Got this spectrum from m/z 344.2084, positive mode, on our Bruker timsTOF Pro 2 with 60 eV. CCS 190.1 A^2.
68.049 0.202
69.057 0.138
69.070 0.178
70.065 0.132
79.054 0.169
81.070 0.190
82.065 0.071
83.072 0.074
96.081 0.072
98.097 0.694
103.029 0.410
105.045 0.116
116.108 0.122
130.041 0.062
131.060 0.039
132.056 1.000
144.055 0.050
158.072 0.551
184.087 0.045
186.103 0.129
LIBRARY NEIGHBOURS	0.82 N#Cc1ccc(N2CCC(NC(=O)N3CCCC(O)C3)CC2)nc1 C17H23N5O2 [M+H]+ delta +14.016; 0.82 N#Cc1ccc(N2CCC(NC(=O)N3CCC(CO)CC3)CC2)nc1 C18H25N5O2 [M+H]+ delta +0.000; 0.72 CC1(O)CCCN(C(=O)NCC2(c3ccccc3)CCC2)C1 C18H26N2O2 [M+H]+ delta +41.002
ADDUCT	[M+H]+
FORMULA	C18H25N5O2
PRECURSOR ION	C18H26N5O2+
FRAGMENTS	158.072 C9H8N3+; 132.056 C7H6N3+; 98.097 C6H12N+
DIAGNOSTIC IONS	70.065 = pyrrolinium (proline/pyrrolidine immonium)
SMILES	CC(O)C1CCN(C(=O)NC2CCN(c3ccc(C#N)cn3)CC2)C1
NAME	N-[1-(5-cyanopyridin-2-yl)piperidin-4-yl]-3-(1-hydroxyethyl)pyrrolidine-1-carboxamide
